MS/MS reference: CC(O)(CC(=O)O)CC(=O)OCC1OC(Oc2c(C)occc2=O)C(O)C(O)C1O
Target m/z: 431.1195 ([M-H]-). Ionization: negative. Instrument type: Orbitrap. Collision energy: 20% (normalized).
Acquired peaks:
431.118 : 4 C18H23O12-; 329.086 : 4 C14H17O9-; 203.055 : 3 C8H11O6-;
161.045 : 7 C6H9O5-; 143.035 : 3 C6H7O4-; 125.024 : 100 C6H5O3-;
101.024 : 18 C4H5O3-; 99.045 : 78 C5H7O2-; 71.013 : 3 C3H3O2-;
59.013 : 9 C2H3O2-; 57.034 : 59 C3H5O-
